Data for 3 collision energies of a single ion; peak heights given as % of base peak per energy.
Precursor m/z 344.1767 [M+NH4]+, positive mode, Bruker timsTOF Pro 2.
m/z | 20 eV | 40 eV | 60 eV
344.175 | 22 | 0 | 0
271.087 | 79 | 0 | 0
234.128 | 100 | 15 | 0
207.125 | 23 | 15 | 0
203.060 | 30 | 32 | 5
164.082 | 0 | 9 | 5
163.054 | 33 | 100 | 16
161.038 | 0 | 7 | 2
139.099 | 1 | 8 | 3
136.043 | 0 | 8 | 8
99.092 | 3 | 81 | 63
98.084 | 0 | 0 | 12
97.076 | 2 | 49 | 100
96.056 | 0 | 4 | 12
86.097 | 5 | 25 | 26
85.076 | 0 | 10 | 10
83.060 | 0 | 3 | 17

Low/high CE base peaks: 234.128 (C14H17FNO+) / 97.076 (C5H9N2+).
1. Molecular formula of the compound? C16H20F2N2O3
2. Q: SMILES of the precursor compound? CN(C)CCN(CC(=O)O)C(=O)C1CC1c1cc(F)ccc1F
3. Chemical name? 2-{1-[2-(2,5-difluorophenyl)cyclopropyl]-N-[2-(dimethylamino)ethyl]formamido}acetic acid
